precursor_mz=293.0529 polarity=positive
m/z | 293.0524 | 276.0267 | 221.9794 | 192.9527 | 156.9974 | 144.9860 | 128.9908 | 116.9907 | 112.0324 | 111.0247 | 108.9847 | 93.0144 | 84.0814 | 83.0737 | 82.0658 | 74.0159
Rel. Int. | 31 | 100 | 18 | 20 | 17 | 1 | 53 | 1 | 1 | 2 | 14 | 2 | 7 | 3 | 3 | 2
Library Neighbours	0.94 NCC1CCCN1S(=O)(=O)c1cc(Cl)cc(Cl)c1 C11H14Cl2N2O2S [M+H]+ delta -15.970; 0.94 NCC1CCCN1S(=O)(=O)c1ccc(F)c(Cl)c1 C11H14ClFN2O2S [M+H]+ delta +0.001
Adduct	[M+H]+
Candidate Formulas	C8H9FN4O7 (+0.3 ppm), C11H14ClFN2O2S (+2.6 ppm), C9H5FN8O3 (-4.2 ppm); 68 CHNOPSFCl formulas within 10 ppm
Formula	C11H14ClFN2O2S
Precursor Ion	C11H15ClFN2O2S+
Rdbe	5
Smiles	NCC1CCCN1S(=O)(=O)c1cc(F)ccc1Cl
Instrument	Bruker timsTOF Pro 2
Collision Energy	stepped 20/40/60 eV
Ccs	160.9
